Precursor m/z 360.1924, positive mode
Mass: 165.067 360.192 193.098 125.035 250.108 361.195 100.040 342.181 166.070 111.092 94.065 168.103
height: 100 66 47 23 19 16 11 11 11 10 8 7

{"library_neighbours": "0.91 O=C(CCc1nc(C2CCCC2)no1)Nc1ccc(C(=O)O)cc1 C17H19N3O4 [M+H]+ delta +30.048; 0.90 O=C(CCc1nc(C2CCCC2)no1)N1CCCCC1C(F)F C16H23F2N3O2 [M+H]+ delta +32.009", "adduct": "[M+H]+", "neutral_mass": "359.1845", "formula": "C19H25N3O4", "rdbe": "9", "groups": "amide; methoxy; benzene ring", "smiles": "COc1cc(NC(=O)CCc2nc(C3CCCC3)no2)cc(OC)c1C", "instrument": "Bruker timsTOF Pro 2", "collision_energy": "20 eV", "ccs": "196.3"}
